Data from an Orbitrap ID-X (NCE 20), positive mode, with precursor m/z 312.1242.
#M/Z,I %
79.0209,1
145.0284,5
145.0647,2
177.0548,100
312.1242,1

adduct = [M+H-H2O]+
neutral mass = 329.1263
formula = C18H19NO5
fragments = 177.0548 C10H9O3+, 145.0284 C9H5O2+
groups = amide; phenol; alcohol; methoxy; benzene ring
smiles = COc1cc(C=CC(=O)NCC(O)c2ccc(O)cc2)ccc1O
name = N-Feruloyloctopamine
reported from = Solanum melongena, Caroxylon tetrandrum, Solanum tuberosum, Antidesma pentandrum and others
